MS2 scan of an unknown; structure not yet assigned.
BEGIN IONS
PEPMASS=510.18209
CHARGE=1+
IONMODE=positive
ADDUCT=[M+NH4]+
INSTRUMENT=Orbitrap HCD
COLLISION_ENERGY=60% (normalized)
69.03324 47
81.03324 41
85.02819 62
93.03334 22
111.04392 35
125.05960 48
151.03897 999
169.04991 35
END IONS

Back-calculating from [M+NH4]+, 510.18209 - 18.0338 yields a neutral mass of 492.1483 Da.
Got 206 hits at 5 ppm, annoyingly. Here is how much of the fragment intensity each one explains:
C15H25N8O9P +0.1 ppm, 100%
C23H31Cl2FO6 +0.2 ppm, 100%
C22H22F6N2O4 -0.2 ppm, 100%
C20H28O14 +0.7 ppm, 100%
Tied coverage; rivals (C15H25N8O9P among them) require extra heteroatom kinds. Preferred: C20H28O14, +0.7 ppm, RDBE 7.
With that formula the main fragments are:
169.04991 C8H9O4+, loss of C12H23NO10
151.03897 C8H7O3+, loss of C12H25NO11
125.05960 C7H9O2+, loss of C13H23NO12
111.04392 C6H7O2+, loss of C14H25NO12
85.02819 C4H5O2+, loss of C16H27NO12
81.03324 C5H5O+, loss of C15H27NO13
69.03324 C4H5O+, loss of C16H27NO13
Confirmed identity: 6-O-Vanilloylsucrose, C20H28O14, C1(O)C(OC2(CO)OC(CO)C(O)C2O)OC(COC(=O)c2ccc(O)c(OC)c2)C(O)C1O
Compound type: Phenylpropanoids and polyketides > Tannins > Hydrolyzable tannins
